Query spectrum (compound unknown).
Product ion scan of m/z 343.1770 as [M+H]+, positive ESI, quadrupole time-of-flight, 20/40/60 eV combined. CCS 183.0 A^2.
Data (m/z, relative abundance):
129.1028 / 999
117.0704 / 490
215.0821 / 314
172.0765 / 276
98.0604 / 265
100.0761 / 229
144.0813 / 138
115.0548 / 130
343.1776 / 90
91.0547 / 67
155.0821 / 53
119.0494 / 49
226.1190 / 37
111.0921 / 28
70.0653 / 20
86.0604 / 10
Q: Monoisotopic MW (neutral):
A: 342.1692
Q: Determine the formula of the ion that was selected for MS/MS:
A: C18H23N4O3+
Q: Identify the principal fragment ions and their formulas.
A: 215.0821 C12H11N2O2+; 172.0765 C11H10NO+; 155.0821 C7H11N2O2+; 144.0813 C10H10N+; 129.1028 C6H13N2O+; 100.0761 C5H10NO+; 98.0604 C5H8NO+; 91.0547 C7H7+
Q: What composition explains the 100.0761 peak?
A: C5H10NO+
Q: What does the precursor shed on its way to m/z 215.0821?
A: C6H12N2O
Q: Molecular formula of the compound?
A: C18H22N4O3
Q: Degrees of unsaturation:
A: 10
Q: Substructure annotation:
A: amide; urea; benzene ring; pyrrolidine
Q: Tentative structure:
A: CNC(=O)C1CCN(C(=O)NCc2coc(-c3ccc(C)cc3)n2)C1
